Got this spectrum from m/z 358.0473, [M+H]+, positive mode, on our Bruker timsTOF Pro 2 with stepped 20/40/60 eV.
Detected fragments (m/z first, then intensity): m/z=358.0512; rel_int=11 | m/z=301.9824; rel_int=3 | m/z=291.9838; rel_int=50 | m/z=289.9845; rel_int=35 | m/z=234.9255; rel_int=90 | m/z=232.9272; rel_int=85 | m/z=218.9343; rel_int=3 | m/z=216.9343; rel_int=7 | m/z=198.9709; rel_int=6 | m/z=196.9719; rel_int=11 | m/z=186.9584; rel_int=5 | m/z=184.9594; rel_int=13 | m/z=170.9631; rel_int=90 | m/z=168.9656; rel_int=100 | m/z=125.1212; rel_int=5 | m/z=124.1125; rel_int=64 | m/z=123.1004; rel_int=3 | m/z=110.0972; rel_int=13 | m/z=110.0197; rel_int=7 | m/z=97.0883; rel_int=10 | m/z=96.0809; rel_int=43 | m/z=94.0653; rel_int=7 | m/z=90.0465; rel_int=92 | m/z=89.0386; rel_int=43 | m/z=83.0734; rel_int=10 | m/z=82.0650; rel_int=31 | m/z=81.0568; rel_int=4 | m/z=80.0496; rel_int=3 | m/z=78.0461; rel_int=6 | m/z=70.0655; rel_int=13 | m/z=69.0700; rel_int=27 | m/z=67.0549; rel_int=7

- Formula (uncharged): C15H20BrNO2S
- Resolved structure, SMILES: Cc1ccc(S(=O)(=O)N(C2CC2)C(C)C2CC2)c(Br)c1
